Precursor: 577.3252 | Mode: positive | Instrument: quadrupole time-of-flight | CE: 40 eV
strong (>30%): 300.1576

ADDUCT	[2M+Na]+
FORMULA	C16H23NO3
FRAGMENTS	300.1576 C16H23NNaO3+
